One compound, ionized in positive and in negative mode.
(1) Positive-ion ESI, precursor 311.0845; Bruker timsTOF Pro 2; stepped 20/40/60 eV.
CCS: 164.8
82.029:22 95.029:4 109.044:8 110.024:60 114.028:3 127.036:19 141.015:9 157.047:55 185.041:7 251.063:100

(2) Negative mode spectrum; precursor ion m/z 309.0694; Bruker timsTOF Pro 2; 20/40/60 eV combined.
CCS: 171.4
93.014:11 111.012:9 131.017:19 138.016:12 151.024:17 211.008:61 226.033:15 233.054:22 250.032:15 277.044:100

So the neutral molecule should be 310.0772 from 311.0845 as [M+H]+, 310.0767 from 309.0694 as [M-H]-.
1. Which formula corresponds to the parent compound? C14H12F2N2O4
2. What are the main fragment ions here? from the [M+H]+ precursor, 251.063 C12H9F2N2O2+; 157.047 C8H7F2O+; 127.036 C7H5F2+; 110.024 C5H4NO2+; 82.029 C4H4NO+
3. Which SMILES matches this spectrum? COC(=O)C(NC(=O)c1cc(C)no1)c1cc(F)ccc1F
